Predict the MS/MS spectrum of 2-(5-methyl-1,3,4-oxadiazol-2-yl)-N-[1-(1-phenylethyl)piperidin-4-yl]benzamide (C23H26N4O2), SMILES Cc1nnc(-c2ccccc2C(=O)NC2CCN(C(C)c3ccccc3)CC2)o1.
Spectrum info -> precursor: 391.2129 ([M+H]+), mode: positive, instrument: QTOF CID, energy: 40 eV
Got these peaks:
84.0813, 13 = C5H10N+
105.0703, 83 = C8H9+
162.0668, 11 = C8H8N3O+
185.0711, 7
187.0507, 100 = C10H7N2O2+
204.0777, 17 = C10H10N3O2+
213.1029, 6 = C13H13N2O+
287.1511, 12 = C15H19N4O2+
